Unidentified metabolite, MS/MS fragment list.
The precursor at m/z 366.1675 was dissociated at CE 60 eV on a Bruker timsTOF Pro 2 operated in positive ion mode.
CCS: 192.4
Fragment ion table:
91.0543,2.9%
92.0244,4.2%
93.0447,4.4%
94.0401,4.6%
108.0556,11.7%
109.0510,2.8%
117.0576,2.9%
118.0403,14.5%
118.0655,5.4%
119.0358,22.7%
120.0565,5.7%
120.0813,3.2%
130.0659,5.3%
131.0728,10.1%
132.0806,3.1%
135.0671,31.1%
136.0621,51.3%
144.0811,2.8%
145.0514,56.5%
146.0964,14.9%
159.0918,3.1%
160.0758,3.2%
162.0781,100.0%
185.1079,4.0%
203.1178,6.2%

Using [M+H]+, the arithmetic 366.1675 - 1.0073 gives 365.1602 Da for M.
67 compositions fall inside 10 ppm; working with C18H19N7O2 (+0.5 ppm; RDBE 13).
Main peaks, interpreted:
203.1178 C12H15N2O+, loss of C6H5N5O
162.0781 C7H8N5+, loss of C11H12N2O2
146.0964 C10H12N+, loss of C8H8N6O2
145.0514 C7H5N4+, loss of C11H15N3O2
136.0621 C5H6N5+, loss of C13H14N2O2; protonated adenine
131.0728 C9H9N+, loss of C9H11N6O2
130.0659 C9H8N+, loss of C9H12N6O2
119.0358 C5H3N4+, loss of C13H17N3O2
118.0655 C8H8N+, loss of C10H12N6O2
The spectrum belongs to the C18H19N7O2 compound CC(C(=O)Nc1ccc2c(c1)CCN(C)C2=O)n1cnc2c(N)ncnc21.
A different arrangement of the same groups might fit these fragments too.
